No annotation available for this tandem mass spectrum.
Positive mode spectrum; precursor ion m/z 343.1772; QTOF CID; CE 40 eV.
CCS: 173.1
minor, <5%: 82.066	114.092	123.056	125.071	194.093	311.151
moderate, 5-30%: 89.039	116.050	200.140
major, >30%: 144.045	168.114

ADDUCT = [M+H]+
FORMULA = C18H22N4O3
SMILES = COCCN1C(=O)NC2CN(C(=O)c3cc4ccccc4[nH]3)CCC21
